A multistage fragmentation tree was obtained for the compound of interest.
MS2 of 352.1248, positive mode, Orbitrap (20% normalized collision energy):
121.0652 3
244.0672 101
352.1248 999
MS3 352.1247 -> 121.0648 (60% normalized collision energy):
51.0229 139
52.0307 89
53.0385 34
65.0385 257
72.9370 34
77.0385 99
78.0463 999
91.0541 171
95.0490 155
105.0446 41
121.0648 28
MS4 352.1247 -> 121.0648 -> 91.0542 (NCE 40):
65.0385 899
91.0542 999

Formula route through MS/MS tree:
C17H23ClN3OS+ -(C9H14ClN3S)-> C8H9O+ -(CH2O)-> C7H7+
Q: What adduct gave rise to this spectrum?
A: [M+H]+
Q: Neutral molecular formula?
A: C17H22ClN3OS
Q: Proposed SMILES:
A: S(C)c1nc(Cl)c(Cc2ccc(OC)cc2)c(N(CC)CC)n1
